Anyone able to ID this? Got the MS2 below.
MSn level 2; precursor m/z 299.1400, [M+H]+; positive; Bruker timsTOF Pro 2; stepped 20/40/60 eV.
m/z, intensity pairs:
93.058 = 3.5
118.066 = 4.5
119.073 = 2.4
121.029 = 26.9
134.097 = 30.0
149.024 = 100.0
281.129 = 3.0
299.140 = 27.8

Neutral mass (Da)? 298.1317
Calculated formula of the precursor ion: C17H19N2O3+
Write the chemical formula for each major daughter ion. 281.129 C17H17N2O2+; 149.024 C8H5O3+; 134.097 C9H12N+; 121.029 C7H5O2+; 118.066 C8H8N+; 93.058 C6H7N+
Write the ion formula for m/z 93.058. C6H7N+
What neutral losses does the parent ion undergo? H2O (water) to 281.129
From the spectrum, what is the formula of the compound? C17H18N2O3
Unsaturation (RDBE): 10
What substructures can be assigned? amide, benzene ring, pyridine
Name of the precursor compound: N-[2-methyl-1-(pyridin-2-yl)propyl]-1,3-dioxaindane-5-carboxamide
Please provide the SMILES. CC(C)C(NC(=O)c1ccc2c(c1)OCO2)c1ccccn1
